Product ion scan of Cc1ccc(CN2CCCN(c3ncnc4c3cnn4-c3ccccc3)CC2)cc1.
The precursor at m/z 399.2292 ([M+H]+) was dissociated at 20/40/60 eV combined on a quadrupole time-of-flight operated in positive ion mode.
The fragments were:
77.0391 7 "C6H5+"
79.0549 7 "C6H7+"
103.0548 5 "C8H7+"
105.0705 100 "C8H9+"
162.1285 3 "C11H16N+"
224.0933 5 "C12H10N5+"
252.1248 30 "C14H14N5+"
295.1665 3 "C16H19N6+"
399.2301 50 "C24H27N6+"
CCS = 198.8
